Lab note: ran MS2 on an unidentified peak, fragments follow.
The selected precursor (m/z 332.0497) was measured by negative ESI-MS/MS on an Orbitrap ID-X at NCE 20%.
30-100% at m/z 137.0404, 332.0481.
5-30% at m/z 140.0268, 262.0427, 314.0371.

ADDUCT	[M-H]-
FORMULA	C17H13ClFNO3
SMILES	Cc1ccc(Cl)cc1NC(=O)C(=O)C=C(O)c1ccc(F)cc1
NAME	SEC inhibitor KL-2
